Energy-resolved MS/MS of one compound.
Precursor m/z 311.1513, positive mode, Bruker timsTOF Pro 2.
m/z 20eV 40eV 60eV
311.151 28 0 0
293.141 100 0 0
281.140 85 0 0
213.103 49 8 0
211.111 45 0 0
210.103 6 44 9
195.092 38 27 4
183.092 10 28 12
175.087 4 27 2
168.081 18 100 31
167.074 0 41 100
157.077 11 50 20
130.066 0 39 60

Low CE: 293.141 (C17H17N4O+) most intense. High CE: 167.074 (C12H9N+) most intense.
Adduct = [M+H]+
Fragments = 293.141 C17H17N4O+; 281.140 C16H17N4O+; 213.103 C13H13N2O+; 210.103 C13H12N3+; 195.092 C13H11N2+; 183.092 C12H11N2+; 175.087 C10H11N2O+; 168.081 C12H10N+
Formula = C17H18N4O2
Smiles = o1cnc(CNC2CCOC2c2ccnn2-c2ccccc2)c1
Name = (2S,3S)-N-[(1,3-oxazol-4-yl)methyl]-2-(1-phenyl-1H-pyrazol-5-yl)oxolan-3-amine
